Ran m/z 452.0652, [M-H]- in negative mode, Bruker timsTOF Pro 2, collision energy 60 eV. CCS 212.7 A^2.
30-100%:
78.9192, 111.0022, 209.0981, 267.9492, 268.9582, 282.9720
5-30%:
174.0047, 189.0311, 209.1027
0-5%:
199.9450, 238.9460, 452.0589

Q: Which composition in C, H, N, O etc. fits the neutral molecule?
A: C19H24BrN3O3S
Q: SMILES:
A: COc1cc(C(=O)Nc2nc(CN3CCCC(C)C3)cs2)cc(OC)c1Br
Q: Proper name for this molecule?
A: 4-bromo-3,5-dimethoxy-N-{4-[(3-methylpiperidin-1-yl)methyl]-1,3-thiazol-2-yl}benzamide
